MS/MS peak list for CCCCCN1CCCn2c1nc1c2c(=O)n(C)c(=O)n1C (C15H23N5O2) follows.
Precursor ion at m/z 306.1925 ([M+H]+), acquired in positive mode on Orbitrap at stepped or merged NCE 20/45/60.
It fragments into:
strong (>30%): 306.192 [C15H24N5O2+] 221.176
medium (5-30%): 249.171 137.082 [C6H9N4+] 97.076 234.148
weak (<5%): 222.099 [C9H12N5O2+] 235.106 [C10H13N5O2+] 151.098 [C7H11N4+] 150.090 [C7H10N4+] 123.066 70.065 [C4H8N+] 208.083 [C8H10N5O2+]
